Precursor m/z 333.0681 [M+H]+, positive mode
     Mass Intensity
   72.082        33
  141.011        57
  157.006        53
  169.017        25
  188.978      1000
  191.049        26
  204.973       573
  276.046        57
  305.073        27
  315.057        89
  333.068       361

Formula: C13H17ClN2O4S
Diagnostic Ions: 72.082 = valine immonium
Rdbe: 6
Smiles: COc1ccc(S(=O)(=O)NC2C(=O)NCC2(C)C)cc1Cl
Instrument: Bruker timsTOF Pro 2
Collision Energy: 20 eV
Ccs: 174.3
